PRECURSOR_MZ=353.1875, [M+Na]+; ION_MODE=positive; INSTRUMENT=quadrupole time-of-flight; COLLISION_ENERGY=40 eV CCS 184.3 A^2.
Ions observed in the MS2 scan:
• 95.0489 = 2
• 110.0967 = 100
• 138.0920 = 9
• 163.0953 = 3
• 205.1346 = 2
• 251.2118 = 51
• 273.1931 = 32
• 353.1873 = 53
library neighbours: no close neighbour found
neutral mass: 330.1977
formula: C16H30N2O3S
smiles: N1(C(=O)CN(C)C2CCCC2S(C)(=O)=O)CC(C)CC(C)C1
name: 1-(3,5-dimethylpiperidin-1-yl)-2-[(2-methanesulfonylcyclopentyl)(methyl)amino]ethan-1-one
